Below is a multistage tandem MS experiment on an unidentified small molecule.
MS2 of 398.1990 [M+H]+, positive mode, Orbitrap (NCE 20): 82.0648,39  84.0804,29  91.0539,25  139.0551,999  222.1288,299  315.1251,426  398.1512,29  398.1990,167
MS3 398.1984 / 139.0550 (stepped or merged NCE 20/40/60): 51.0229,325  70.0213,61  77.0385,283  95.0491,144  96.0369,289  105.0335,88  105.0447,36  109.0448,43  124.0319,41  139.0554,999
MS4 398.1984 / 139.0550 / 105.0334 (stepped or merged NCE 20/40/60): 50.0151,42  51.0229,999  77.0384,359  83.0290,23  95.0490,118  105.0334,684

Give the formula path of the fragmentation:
C21H25FN5O2+, minus C13H17N5O gives C8H8FO+, minus CH3F gives C7H5O+
Which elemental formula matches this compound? C21H24FN5O2
In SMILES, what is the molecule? COc1ccc(CN2CCC(Oc3ncc(-c4cnn(C)c4)cn3)CC2)cc1F
